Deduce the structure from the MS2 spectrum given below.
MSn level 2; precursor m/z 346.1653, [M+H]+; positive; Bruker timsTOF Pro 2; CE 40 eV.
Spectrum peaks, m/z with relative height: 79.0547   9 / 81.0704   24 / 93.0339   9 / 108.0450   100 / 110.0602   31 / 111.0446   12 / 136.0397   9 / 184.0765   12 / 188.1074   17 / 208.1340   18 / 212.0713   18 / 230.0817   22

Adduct [M+H]+ -> M = 346.1653 - 1.0073 = 345.1580 Da
Note: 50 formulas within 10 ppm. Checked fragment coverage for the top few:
C12H23N7O3S -0.8 ppm, 96%
C19H23NO5 +1.2 ppm, 100%
C17H20FN5O2 -6.0 ppm, 100%
Tied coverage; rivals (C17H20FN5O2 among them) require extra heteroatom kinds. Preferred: C19H23NO5, +1.2 ppm, RDBE 9.
Explained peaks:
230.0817 C13H12NO3+, loss of C6H12O2
208.1340 C12H18NO2+, loss of C7H6O3
110.0602 C6H8NO+, loss of C13H16O4
108.0450 C6H6NO+, loss of C13H18O4
81.0704 C6H9+, loss of C13H15NO5
The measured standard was 1-[(4-{[(1R,2R)-2-hydroxycyclohexyl]oxy}phenyl)carbamoyl]cyclopent-3-ene-1-carboxylic acid (C19H23NO5), SMILES O=C(O)C1(C(=O)Nc2ccc(OC3CCCCC3O)cc2)CC=CC1.
